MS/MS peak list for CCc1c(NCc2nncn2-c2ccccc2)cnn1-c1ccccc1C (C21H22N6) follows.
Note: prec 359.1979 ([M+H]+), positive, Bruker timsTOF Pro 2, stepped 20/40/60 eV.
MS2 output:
77.0390 6 "C6H5+" / 80.0498 6 "C5H6N+" / 91.0551 10 "C7H7+" / 107.0619 4 "C6H7N2+" / 118.0659 5 / 144.0781 5 / 146.0722 98 "C8H8N3+" / 157.0772 5 "C10H9N2+" / 171.0892 4 / 184.0875 9 "C11H10N3+" / 187.1237 4 "C12H15N2+" / 197.1071 8 "C13H13N2+" / 198.1047 5 "C12H12N3+" / 214.1344 100 "C13H16N3+" / 359.1981 20 "C21H23N6+"
CCS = 190.3
